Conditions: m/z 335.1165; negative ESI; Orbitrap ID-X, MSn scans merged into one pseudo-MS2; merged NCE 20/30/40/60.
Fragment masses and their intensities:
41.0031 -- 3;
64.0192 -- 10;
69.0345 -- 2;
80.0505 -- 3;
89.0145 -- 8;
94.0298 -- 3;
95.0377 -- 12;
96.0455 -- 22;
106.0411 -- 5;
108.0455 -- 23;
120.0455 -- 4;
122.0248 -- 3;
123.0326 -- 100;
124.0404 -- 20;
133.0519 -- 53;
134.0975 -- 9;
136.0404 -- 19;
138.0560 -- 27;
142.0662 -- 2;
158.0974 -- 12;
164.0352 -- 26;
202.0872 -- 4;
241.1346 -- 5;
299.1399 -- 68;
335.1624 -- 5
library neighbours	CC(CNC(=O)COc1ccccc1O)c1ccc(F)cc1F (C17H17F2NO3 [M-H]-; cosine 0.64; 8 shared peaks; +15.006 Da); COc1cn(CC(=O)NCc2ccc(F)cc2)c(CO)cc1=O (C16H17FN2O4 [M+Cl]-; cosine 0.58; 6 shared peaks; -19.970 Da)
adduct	[M+Cl]-
neutral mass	300.1474
formula	C17H20N2O3
fragments	299.1399 C17H19N2O3-, 164.0352 C8H6NO3-, 158.0974 C11H12N-, 138.0560 C7H8NO2-, 136.0404 C7H6NO2-, 124.0404 C6H6NO2-, 108.0455 C6H6NO-, 96.0455 C5H6NO-
rdbe	9
smiles	Cc1[nH]ccc(=O)c1OCC(=O)Nc1ccc(C(C)C)cc1
